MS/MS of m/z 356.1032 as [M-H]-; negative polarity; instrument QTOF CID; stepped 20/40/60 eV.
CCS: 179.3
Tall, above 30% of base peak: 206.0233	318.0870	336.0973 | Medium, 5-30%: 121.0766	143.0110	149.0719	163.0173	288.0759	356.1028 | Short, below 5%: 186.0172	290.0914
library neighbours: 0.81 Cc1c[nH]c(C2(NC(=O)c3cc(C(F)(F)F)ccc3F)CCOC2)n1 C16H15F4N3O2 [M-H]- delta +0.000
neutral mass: 357.1100
candidate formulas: C17H19F3NO2P (-0.2 ppm), C16H15F4N3O2 (+1.2 ppm), C13H17ClFN7O2 (-3.2 ppm), C10H20FN5O6S (-3.8 ppm), C8H16F5N5O5 (+9.3 ppm); 90 CHNOPSFCl formulas within 10 ppm
formula: C16H15F4N3O2
precursor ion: C16H14F4N3O2-
fragments: 336.0973 C16H13F3N3O2-, 206.0233 C8H4F4NO-, 149.0719 C8H9N2O-
smiles: Cc1c[nH]c(C2(NC(=O)c3cccc(C(F)(F)F)c3F)CCOC2)n1
name: 2-fluoro-N-[3-(4-methyl-1H-imidazol-2-yl)oxolan-3-yl]-3-(trifluoromethyl)benzamide
